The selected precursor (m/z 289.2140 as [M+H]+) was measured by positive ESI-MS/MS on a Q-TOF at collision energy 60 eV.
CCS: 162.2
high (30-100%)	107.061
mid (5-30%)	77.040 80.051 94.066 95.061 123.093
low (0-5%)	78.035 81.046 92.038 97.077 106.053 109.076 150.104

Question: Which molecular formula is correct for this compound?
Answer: C15H24N6
Question: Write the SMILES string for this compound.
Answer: CCn1ccnc1C(C)NCc1cnn2c1CN(C)CC2
